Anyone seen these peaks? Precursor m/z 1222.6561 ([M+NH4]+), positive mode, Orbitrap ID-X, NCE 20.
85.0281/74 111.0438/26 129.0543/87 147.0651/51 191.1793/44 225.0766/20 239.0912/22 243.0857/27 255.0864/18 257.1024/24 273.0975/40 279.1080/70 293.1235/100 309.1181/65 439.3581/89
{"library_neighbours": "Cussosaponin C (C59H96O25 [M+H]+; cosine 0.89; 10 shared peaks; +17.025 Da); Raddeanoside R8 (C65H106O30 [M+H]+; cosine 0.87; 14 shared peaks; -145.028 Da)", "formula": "C59H96O25", "precursor_ion": "C59H100NO25+", "fragments": "309.1181 C12H21O9+; 293.1235 C12H21O8+; 279.1080 C11H19O8+; 273.0975 C12H17O7+; 243.0857 C11H15O6+; 147.0651 C6H11O4+; 129.0543 C6H9O3+; 85.0281 C4H5O2+", "smiles": "C1(C)OC(OC2C(OC3C(OC4CCC5(C)C(CCC6(C)C5CC=C5C7CC(C)(C)CCC7(C(=O)OC7OC(CO)C(OC8OC(C)C(O)C(O)C8O)C(O)C7O)CCC56C)C4(C)C)OCC(O)C3O)OC(CO)C(O)C2O)C(O)C(O)C1O"}
